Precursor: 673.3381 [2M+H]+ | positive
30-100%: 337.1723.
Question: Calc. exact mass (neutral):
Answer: 336.1649
Question: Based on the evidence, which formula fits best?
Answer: C18H22F2N2O2
Question: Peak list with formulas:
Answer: 337.1723 C18H23F2N2O2+
Question: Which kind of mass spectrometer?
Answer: Bruker timsTOF Pro 2
Question: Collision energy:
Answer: 20 eV
Question: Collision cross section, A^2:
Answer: 257.7
